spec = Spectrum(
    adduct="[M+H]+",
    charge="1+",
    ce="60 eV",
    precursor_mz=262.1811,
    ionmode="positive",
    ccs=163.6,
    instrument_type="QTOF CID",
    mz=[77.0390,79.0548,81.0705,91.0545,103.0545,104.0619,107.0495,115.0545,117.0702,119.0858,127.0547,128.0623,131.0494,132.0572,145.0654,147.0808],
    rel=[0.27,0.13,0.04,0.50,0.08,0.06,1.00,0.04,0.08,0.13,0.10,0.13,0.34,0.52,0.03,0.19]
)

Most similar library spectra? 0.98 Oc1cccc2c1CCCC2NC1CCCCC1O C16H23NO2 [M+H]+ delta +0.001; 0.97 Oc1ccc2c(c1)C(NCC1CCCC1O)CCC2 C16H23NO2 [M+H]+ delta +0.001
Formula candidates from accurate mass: C13H24FNO3 (-0.8 ppm), C9H23N7S (+1.0 ppm), C16H23NO2 (+3.6 ppm), C11H24ClN5 (+6.9 ppm), C13H27NO2S (-9.3 ppm); 6 CHNOPSFCl formulas within 10 ppm
Neutral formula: C16H23NO2
Which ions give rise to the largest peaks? 132.0572 C9H8O+, 107.0495 C7H7O+, 91.0545 C7H7+
Connectivity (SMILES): Oc1ccc2c(c1)C(NC1CCCCC1O)CCC2
